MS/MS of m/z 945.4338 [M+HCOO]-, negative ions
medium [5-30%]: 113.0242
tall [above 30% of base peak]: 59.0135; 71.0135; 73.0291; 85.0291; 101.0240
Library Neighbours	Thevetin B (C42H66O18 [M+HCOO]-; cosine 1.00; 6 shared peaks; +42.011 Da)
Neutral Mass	900.4355
Formula	C44H68O19
Fragments	113.0242 C5H5O3-, 101.0240 C4H5O3-, 85.0291 C4H5O2-, 73.0291 C3H5O2-, 71.0135 C3H3O2-, 59.0135 C2H3O2-
Rdbe	11
Np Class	Terpenoids > Steroids
Name	challenge-055
Smiles	COC1CC(OC2CCC3(C)C(CCC4C3CCC3(C)C(C5=CC(=O)OC5)C(OC(C)=O)CC43O)C2)OC(C)C1OC1OC(COC2OC(CO)C(O)C(O)C2O)C(O)C(O)C1O
Reported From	Nerium oleander
Instrument	Orbitrap ID-X
Collision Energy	NCE 60
